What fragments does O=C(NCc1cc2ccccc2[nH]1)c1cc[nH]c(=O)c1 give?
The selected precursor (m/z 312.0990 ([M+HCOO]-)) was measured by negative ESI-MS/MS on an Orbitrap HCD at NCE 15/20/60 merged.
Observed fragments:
41.9981 32 CNO-
94.0293 10 C5H4NO-
137.0354 17 C6H5N2O2-
266.0934 100 C15H12N3O2-
